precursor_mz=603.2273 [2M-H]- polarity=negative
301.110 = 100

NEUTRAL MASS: 302.1179
FORMULA: C15H15FN4O2
PRECURSOR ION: C30H29F2N8O4-
INSTRUMENT: Bruker timsTOF Pro 2
COLLISION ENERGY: 20 eV
CCS: 247.2
